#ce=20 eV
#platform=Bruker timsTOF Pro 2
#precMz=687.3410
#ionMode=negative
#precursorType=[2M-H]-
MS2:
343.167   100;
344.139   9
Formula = C19H24N2O4
